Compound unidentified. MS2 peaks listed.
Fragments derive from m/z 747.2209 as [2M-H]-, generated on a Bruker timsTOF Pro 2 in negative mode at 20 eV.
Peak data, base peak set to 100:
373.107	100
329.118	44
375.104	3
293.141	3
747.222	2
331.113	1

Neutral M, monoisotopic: 374.1146
Determine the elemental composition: C18H19ClN4O3
Enter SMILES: CC(C(=O)O)c1cccc(NC(=O)c2nc(N3CCCC3)ncc2Cl)c1
